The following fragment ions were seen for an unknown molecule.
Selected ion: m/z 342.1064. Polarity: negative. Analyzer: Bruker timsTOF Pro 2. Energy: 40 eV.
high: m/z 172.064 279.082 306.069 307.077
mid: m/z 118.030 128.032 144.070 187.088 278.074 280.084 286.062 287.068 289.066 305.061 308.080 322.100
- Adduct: [M-H]-
- exact_mass_neutral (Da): 343.1132
- What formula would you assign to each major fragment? 322.100 C18H13FN3O2-, 307.077 C17H10FN3O2-, 306.069 C17H9FN3O2-, 278.074 C16H9FN3O-, 172.064 C10H8N2O-, 144.070 C9H8N2-, 128.032 C6H4F2N-, 118.030 C7H4NO-
- Which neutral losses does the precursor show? FH (hydrogen fluoride) to 322.100
- what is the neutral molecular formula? C18H15F2N3O2
- Which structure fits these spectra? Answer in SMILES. COc1cccc(-c2nc(C(=O)Nc3ccc(F)cc3F)c(C)[nH]2)c1
